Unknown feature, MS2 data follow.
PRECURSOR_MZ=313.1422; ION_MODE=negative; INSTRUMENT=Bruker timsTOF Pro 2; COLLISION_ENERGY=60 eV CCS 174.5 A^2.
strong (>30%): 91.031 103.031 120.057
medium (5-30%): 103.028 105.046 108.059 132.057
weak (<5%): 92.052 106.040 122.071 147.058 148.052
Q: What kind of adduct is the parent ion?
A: [M-H]-
Q: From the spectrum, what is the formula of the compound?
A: C15H18N6O2
Q: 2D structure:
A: COC1CC(c2nc(C)n[nH]2)N(C(=O)c2cc(C#N)cn2C)C1
